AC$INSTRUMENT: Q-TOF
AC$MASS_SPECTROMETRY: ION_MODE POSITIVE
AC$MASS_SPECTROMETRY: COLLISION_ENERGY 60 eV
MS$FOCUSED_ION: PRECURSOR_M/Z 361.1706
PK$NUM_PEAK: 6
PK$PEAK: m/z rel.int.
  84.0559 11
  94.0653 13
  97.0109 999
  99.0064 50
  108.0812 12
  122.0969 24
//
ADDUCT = [M+H]+
FORMULA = C18H24N4O2S
SMILES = c1cc(CN(C(C)=O)C2CC23CCN(Cc2noc(C)n2)CC3)cs1
NAME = N-{6-[(5-methyl-1,2,4-oxadiazol-3-yl)methyl]-6-azaspiro[2.5]octan-1-yl}-N-[(thiophen-3-yl)methyl]acetamide
